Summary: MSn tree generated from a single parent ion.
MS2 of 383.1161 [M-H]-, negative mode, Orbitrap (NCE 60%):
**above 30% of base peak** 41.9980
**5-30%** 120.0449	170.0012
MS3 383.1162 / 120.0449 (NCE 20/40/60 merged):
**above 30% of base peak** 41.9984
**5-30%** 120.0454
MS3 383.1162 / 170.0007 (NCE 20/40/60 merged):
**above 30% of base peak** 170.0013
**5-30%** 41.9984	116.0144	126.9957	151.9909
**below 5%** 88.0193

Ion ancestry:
C21H20ClN2O3-, minus C14H14ClNO2 gives C7H6NO-
C21H20ClN2O3-, minus C14H15NO gives C7H5ClNO2-
{"formula": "C21H21ClN2O3", "smiles": "C1C2CC(NC(=O)c3ccccc3)C1N(C(=O)c1ccc(Cl)cc1OC)C2"}
